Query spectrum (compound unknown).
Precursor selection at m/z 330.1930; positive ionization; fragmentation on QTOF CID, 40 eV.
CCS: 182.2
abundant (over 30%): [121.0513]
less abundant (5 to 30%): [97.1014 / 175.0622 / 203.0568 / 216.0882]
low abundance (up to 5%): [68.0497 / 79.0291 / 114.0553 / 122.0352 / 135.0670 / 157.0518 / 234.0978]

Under [M+H]+, neutral M equals 330.1930 - 1.0073 = 329.1857 Da.
Formula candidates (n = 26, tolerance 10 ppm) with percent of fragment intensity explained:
C17H23N5O2 +1.7 ppm, 100%
C15H28N3O3P -3.4 ppm, 100%
C16H28ClN3O2 -3.9 ppm, 99%
C12H24ClN9 +4.3 ppm, 98%
Result: C17H23N5O2 (+1.7 ppm, RDBE 9). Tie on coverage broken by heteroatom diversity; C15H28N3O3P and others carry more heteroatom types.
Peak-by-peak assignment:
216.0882 C10H10N5O+, loss of C7H14O
203.0568 C9H7N4O2+, loss of C8H17N
175.0622 C8H7N4O+, loss of C9H17NO
121.0513 C5H5N4+, loss of C12H19NO2
97.1014 C7H13+, loss of C10H11N5O2
Annotation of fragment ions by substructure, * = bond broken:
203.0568 *C(=O)CCc1nc(-c2ncccn2)no1
175.0622 *CCc1nc(-c2ncccn2)no1
97.1014 *C1CCCCC1C
Confirmed: CC1CCCCC1N(C)C(=O)CCc1nc(-c2ncccn2)no1 (C17H23N5O2).
